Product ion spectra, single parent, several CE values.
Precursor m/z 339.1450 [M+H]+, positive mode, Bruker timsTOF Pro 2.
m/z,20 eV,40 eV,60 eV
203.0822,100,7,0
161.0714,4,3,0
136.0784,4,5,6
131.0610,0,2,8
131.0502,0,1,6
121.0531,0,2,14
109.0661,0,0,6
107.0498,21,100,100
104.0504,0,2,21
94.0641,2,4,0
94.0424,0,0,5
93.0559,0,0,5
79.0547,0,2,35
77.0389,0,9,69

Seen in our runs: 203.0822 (C11H11N2O2+) tops the low-energy scan, 107.0498 (C7H7O+) tops the high-energy scan.
{"fragments": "203.0822 C11H11N2O2+, 121.0531 C5H5N4+, 107.0498 C7H7O+, 104.0504 C7H6N+, 79.0547 C6H7+, 77.0389 C6H5+", "formula": "C18H18N4O3", "smiles": "c1ccccc1NC(=O)NC(c1noc(C)n1)c1ccccc1OC"}
